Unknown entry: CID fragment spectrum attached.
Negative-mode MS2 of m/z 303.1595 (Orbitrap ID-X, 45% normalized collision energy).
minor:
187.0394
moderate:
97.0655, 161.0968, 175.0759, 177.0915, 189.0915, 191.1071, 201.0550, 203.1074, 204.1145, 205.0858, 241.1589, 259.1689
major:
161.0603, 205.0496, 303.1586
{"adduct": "[M-H]-", "precursor_ion": "C18H23O4-", "neutral_losses": "CO2 (carbon dioxide) to 259.1689", "formula": "C18H24O4", "rdbe": "7", "class": "Benzene and substituted derivatives / Benzoic acids and derivatives", "name": "(R)-7-butyl-6,8-dihydroxy-3-[(3E)-pent-3-en-1-yl]-3,4-dihydroisochromen-1-one", "smiles": "CC=CCCC1Cc2cc(O)c(CCCC)c(O)c2C(=O)O1", "reported_from": "Crassocephalum crepidioides"}
